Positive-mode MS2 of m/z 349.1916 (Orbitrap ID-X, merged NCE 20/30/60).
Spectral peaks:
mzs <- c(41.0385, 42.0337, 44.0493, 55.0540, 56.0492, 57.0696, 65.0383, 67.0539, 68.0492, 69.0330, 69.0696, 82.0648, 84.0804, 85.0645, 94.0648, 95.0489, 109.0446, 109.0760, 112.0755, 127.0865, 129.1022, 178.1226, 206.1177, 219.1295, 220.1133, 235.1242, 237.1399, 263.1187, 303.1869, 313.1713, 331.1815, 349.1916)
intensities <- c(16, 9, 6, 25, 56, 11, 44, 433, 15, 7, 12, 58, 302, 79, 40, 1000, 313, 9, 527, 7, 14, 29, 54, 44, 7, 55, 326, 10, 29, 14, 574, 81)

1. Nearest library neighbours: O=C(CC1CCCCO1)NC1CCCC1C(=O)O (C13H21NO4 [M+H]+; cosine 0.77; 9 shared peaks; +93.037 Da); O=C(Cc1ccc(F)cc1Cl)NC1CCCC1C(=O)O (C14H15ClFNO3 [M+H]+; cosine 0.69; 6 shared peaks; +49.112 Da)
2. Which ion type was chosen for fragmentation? [M+H]+
3. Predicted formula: C19H25FN2O3
4. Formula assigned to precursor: C19H26FN2O3+
5. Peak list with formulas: 331.1815 C19H24FN2O2+; 237.1399 C13H18FN2O+; 112.0755 C6H10NO+; 109.0446 C7H6F+; 95.0489 C6H7O+; 85.0645 C5H9O+; 84.0804 C5H10N+; 67.0539 C5H7+
6. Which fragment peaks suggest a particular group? 109.0446 = fluorobenzyl, 84.0804 = tetrahydropyridinium (piperidine type)
7. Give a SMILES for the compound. O=C(NCc1ccc(F)cc1)C1CCN(C(=O)C2(O)CCCC2)CC1
